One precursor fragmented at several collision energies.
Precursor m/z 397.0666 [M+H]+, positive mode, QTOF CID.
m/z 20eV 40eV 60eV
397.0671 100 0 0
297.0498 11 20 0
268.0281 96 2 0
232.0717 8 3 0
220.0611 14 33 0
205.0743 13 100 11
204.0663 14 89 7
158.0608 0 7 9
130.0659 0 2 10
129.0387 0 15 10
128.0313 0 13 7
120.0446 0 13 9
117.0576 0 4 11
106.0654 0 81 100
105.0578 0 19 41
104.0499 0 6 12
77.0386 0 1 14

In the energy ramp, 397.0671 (C17H15F2N2O5S+) starts as the base peak and 106.0654 (C7H8N+) ends as it.
FRAGMENTS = 297.0498 C13H11F2N2O2S+, 268.0281 C11H10NO5S+, 128.0313 C6H4F2N+, 120.0446 C7H6NO+, 117.0576 C8H7N+, 106.0654 C7H8N+, 105.0578 C7H7N+, 104.0499 C7H6N+
FORMULA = C17H14F2N2O5S
SMILES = O=C(O)C1CC(=O)N(c2ccc(S(=O)(=O)Nc3c(F)cccc3F)cc2)C1
